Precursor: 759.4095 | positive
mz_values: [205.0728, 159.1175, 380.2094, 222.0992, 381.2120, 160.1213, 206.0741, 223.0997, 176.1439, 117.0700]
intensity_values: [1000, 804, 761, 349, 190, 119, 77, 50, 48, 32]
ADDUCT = [2M+H]+
NEUTRAL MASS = 379.2008
FORMULA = C21H25N5O2
SMILES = Cn1ncc2c(=O)[nH]c(CCC(=O)NC3CCC(C)(C)c4ccccc43)nc21
INSTRUMENT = Bruker timsTOF Pro 2
COLLISION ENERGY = 40 eV
CCS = 275.4
